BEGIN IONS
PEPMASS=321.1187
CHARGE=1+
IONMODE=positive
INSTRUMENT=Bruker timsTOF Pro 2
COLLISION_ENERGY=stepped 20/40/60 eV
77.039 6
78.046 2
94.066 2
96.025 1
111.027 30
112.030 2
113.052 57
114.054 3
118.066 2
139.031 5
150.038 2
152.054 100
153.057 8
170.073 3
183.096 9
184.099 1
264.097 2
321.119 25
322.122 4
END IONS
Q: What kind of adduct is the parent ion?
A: [M+H]+
Q: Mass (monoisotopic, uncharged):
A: 320.1107
Q: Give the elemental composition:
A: C15H17FN4OS
Q: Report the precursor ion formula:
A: C15H18FN4OS+
Q: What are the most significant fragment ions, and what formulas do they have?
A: 139.031 C6H4FN2O+; 113.052 C5H6FN2+
Q: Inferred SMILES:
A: Cc1nc2c(s1)C(N(C)C(=O)Nc1ccncc1F)CCC2
